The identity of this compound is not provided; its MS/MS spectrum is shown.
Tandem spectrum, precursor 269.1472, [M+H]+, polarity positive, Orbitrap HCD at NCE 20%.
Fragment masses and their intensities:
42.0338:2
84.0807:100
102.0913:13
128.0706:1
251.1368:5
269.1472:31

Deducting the [M+H]+ adduct from the precursor gives 269.1472 - 1.0073 = 268.1399 Da.
5 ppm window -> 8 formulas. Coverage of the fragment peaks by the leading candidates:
C11H19F3N2O2 +0.2 ppm, 100%
C9H16N8O2 +1.1 ppm, 100%
C9H24N4OS2 +2.9 ppm, 99%
Candidates C11H19F3N2O2 and C9H16N8O2 share identical fragment coverage; final call C11H19F3N2O2 (+0.2 ppm, RDBE 2).
Diagnostic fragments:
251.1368 C11H18F3N2O+, loss of water (H2O)
102.0913 C5H12NO+, loss of C6H8F3NO
84.0807 C5H10N+, loss of C6H10F3NO2
Likely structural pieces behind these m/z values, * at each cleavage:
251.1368 *C1(CC)CN(C(=O)NC(C(C)C)C(F)(F)F)C1
102.0913 *N1CC(O)(CC)C1
84.0807 *N1CC(*)(CC)C1
The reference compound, CCC1(O)CN(C(=O)NC(C(C)C)C(F)(F)F)C1, has the formula C11H19F3N2O2.
